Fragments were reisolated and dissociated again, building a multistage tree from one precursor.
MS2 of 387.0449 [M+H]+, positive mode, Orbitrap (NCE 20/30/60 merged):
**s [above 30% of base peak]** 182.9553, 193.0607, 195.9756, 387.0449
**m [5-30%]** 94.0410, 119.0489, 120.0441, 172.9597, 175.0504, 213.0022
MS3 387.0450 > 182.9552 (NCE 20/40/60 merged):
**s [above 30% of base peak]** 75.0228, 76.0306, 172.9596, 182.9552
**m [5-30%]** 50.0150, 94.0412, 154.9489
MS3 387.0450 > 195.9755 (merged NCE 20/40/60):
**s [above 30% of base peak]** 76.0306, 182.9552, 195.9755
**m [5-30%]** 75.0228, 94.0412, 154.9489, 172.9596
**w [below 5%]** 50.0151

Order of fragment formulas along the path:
C17H16BrN4O2+ -(C9H9N3O2)-> C8H7BrN+
FORMULA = C17H15BrN4O2
SMILES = CC(=NNC(=O)c1cc(-c2ccc(C)o2)[nH]n1)c1ccc(Br)cc1
